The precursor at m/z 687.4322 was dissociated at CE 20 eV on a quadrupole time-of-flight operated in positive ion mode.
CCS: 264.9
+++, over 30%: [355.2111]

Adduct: [2M+Na]+
Formula: C18H28N4O2
Fragments: 355.2111 C18H28N4NaO2+
